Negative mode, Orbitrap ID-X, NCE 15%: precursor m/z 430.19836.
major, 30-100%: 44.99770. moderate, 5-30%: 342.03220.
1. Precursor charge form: [M+HCOO]-
2. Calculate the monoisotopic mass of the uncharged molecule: 385.2002
3. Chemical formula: C21H27N3O4
4. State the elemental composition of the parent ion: C22H28N3O6-
5. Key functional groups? amide, imide, benzene ring
6. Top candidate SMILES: Cc1ccc2c(c1)C(=O)N(CC(=O)N(CCC1CCCCC1)CC(N)=O)C2=O
